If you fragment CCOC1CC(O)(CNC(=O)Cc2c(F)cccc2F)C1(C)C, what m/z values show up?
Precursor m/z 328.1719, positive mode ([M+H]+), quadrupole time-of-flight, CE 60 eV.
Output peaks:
large (above 30% of base peak):
127.036 [C7H5F2+]
medium (5-30%):
77.039 [C6H5+]; 91.054 [C7H7+]; 94.065 [C6H8N+]; 95.073 [C6H9N+]; 93.070 [C7H9+]; 110.097 [C7H12N+]; 111.081 [C7H11O+]
CCS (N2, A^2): 172.9
